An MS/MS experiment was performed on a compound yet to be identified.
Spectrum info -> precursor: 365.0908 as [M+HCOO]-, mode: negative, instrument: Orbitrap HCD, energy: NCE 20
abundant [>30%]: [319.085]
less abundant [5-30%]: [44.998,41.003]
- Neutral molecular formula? C16H17ClN2O3
- Putative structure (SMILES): CC1(NC(=O)c2cc(-c3cccc(Cl)c3)no2)CCOCC1
